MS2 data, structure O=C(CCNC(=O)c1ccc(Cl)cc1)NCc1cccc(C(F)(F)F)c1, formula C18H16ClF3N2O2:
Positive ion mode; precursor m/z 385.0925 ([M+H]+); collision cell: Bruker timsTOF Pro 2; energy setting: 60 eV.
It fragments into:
strong (>30%): 111.000 138.995
medium (5-30%): 159.042 [C8H6F3+]
weak (<5%): 75.023 [C6H3+] 109.045 [C7H6F+]
Ion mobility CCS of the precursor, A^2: 193.3
